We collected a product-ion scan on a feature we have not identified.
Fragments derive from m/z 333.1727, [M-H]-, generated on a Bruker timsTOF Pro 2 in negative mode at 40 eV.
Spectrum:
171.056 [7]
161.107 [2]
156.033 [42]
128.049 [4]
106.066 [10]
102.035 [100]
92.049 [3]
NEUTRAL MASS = 334.1794
PRECURSOR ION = C20H21N4O-
FRAGMENTS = 156.033 C9H4N2O-, 106.066 C7H8N-, 102.035 C7H4N-
FORMULA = C20H22N4O
RDBE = 12
GROUPS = aniline nitrogen, nitrile, urea, benzene ring, piperazine
SMILES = CC(NC(=O)N1CCN(c2ccccc2)CC1)c1ccc(C#N)cc1
